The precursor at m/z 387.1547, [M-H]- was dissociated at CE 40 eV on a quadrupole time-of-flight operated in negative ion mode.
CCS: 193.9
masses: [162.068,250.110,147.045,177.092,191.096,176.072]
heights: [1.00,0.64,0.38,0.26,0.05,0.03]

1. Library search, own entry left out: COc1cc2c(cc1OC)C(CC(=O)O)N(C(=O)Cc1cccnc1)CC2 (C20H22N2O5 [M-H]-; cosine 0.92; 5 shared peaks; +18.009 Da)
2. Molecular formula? C20H24N2O6
3. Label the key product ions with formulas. 250.110 C13H16NO4-; 191.096 C11H13NO2-; 177.092 C11H13O2-; 162.068 C10H10O2-; 147.045 C9H7O2-
4. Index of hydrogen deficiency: 10
5. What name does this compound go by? 2-{2-[2-(3,5-dimethyl-1,2-oxazol-4-yl)acetyl]-6,7-dimethoxy-1,2,3,4-tetrahydroisoquinolin-1-yl}acetic acid
6. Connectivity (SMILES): COc1cc2c(cc1OC)C(CC(=O)O)N(C(=O)Cc1c(C)noc1C)CC2
